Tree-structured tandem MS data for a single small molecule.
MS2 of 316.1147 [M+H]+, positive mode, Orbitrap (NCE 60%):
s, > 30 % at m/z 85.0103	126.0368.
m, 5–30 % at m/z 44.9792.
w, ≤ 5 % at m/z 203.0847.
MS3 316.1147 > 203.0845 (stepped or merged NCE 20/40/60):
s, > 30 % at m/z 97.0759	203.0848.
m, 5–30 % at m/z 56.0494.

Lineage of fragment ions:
C13H22N3O2S2+ -(C5H7NS)-> C8H15N2O2S+
formula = C13H21N3O2S2
smiles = O=S(=O)(C1CC1)N1CCN(Cc2sc(C)nc2C)CC1
